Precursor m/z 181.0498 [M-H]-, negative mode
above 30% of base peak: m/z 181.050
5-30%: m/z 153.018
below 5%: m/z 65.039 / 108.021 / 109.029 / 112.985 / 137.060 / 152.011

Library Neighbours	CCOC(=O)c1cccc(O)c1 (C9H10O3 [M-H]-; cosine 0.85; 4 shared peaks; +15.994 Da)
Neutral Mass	182.0579
Formula	C9H10O4
Neutral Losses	C2H4 (ethylene) to 153.018
Class	Benzene and substituted derivatives
Groups	ester, phenol, benzene ring
Smiles	CCOC(=O)c1cc(O)cc(O)c1
Name	Ethyl 3,5-dihydroxybenzoate
Instrument	Orbitrap ID-X
Collision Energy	NCE 20
